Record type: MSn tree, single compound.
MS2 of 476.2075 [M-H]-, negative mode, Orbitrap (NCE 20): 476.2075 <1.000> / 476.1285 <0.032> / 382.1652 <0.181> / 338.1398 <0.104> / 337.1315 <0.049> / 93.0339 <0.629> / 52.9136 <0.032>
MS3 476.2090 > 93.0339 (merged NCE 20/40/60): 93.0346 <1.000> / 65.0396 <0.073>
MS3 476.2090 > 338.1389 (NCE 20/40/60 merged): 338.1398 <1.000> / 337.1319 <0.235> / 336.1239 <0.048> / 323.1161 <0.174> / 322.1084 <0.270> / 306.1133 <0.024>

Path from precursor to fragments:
C28H30NO6- -(C22H25NO5)-> C6H5O-
C28H30NO6- -(C8H10O2)-> C20H20NO4-
What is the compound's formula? C28H31NO6. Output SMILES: COc1ccc(C2C(C(=O)OCCOc3ccccc3)=C(C)NC3=C2C(=O)CC(C)(C)C3)cc1O.
